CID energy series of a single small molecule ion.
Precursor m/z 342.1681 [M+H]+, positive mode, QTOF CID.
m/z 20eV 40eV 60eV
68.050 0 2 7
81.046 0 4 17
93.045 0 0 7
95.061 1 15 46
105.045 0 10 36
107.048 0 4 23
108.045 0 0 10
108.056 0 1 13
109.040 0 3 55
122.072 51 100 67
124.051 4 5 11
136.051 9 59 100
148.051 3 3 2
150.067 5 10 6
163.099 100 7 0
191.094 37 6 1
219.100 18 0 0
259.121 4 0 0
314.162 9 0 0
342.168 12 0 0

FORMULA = C16H19N7O2
SMILES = COc1ccccc1NC(=O)c1c(C)n[nH]c1NCc1cnnn1C
